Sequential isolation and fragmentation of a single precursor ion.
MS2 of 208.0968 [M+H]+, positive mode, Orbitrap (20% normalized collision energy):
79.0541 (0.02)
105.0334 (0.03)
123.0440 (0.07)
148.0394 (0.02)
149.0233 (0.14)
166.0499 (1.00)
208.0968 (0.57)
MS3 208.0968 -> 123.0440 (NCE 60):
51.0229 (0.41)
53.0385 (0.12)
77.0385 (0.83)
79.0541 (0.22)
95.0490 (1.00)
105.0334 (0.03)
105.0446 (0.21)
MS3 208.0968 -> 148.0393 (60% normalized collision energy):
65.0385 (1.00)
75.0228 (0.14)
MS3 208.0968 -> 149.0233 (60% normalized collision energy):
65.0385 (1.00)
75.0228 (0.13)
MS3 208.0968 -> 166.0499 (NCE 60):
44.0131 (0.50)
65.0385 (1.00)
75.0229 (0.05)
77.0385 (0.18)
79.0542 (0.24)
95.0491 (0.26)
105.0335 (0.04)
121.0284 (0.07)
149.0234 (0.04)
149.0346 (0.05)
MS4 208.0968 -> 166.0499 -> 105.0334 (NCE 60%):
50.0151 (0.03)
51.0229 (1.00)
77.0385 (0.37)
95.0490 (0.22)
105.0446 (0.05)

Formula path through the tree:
C11H14NO3+ -(C4H7NO)-> C7H7O2+
C11H14NO3+ -(C3H8O)-> C8H6NO2+
C11H14NO3+ -(C3H9N)-> C8H5O3+
C11H14NO3+ -(C3H6)-> C8H8NO3+ -(CH3NO2)-> C7H5O+
Q: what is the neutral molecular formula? C11H13NO3. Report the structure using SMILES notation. CC(C)NC(=O)c1ccc(C(=O)O)cc1. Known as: N-Isopropylterephthalamic acid.
